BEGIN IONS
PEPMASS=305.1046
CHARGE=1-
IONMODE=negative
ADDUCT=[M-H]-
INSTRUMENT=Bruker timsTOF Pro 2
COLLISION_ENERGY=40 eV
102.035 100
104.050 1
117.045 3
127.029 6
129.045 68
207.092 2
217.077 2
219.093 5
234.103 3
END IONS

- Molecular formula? C17H14N4O2
- Proposed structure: NC(=O)C(NC(=O)c1cnc2ccccc2n1)c1ccccc1
- What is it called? 2-phenyl-2-[(quinoxalin-2-yl)formamido]acetamide
